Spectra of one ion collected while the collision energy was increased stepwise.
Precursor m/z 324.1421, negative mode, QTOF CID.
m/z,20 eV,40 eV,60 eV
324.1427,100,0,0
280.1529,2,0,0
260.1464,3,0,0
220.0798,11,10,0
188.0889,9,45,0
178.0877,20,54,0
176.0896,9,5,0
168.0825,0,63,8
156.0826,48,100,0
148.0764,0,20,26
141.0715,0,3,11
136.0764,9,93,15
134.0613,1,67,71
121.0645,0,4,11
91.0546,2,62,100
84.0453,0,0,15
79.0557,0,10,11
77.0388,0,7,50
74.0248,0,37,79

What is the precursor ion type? [M-H]-
Proposed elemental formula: C17H21F2NO3
Elucidated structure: O=C(O)CN(CCc1ccccc1)C(=O)C1CCC(F)(F)CC1
